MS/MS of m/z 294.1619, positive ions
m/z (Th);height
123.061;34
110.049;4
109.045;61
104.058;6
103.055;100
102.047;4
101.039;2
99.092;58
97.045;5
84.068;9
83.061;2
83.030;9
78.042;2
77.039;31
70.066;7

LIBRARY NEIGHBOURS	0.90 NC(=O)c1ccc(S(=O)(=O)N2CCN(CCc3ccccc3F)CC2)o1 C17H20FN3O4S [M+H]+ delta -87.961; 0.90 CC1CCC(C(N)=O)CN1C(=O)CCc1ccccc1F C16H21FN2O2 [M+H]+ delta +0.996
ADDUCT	[M+H]+
FORMULA	C15H20FN3O2
FRAGMENTS	123.061 C8H8F+; 109.045 C7H6F+; 103.055 C8H7+; 99.092 C5H11N2+; 77.039 C6H5+
DIAGNOSTIC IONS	109.045 = fluorobenzyl; 77.039 = phenyl
SMILES	NC(=O)CN1CCN(C(=O)CCc2ccccc2F)CC1
NAME	2-{4-[3-(2-fluorophenyl)propanoyl]piperazin-1-yl}acetamide
INSTRUMENT	Bruker timsTOF Pro 2
COLLISION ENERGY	60 eV
CCS	166.3
